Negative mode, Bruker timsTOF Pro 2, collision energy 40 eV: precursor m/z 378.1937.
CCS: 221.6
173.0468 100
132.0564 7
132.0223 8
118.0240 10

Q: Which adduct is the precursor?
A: [M-H]-
Q: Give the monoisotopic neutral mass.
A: 379.2008
Q: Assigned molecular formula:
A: C21H25N5O2
Q: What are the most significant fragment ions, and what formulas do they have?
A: 173.0468 C8H5N4O-, 132.0564 C7H6N3-
Q: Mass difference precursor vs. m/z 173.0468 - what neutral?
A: C13H19NO
Q: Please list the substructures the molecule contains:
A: methoxy, urea, benzene ring, pyridine
Q: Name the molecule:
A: 2-(4-methoxyphenyl)-N-{2-methyl-[1,2,4]triazolo[1,5-a]pyridin-6-yl}azepane-1-carboxamide
Q: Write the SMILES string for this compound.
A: COc1ccc(C2CCCCCN2C(=O)Nc2ccc3nc(C)nn3c2)cc1
